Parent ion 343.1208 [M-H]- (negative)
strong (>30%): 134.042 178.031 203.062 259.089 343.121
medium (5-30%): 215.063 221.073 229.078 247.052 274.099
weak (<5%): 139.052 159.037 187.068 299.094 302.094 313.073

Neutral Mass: 344.1285
Candidate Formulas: C10H25N4O5PS (-0.7 ppm), C17H17FN4O3 (-1.1 ppm), C12H17F5N4O2 (+2.6 ppm); 74 CHNOPSFCl formulas within 10 ppm
Formula: C17H17FN4O3
Groups: amide; benzene ring; indole; morpholine; aryl fluoride
Smiles: [nH]1c(C(=O)N2CCOC(C)C2c2nc(C)no2)cc2c(F)cccc12
Instrument: Bruker timsTOF Pro 2
Collision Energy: 20 eV
Ccs: 182.0
